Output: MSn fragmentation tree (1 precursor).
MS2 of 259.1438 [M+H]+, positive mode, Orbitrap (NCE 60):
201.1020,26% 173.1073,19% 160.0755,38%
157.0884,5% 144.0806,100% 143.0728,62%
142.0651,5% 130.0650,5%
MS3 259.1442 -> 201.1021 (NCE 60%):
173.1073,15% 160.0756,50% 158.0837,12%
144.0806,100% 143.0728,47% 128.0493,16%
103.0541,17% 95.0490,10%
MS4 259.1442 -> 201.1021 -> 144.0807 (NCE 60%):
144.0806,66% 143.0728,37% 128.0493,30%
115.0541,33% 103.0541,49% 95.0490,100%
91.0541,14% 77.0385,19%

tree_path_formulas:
C15H19N2O2+ -(C3H6O)-> C12H13N2O+ -(C2H3NO)-> C10H10N+
What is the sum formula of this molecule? C15H18N2O2
Give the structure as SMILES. Cc1cc(C(=O)N(C)C(C)CO)c2ccccc2n1
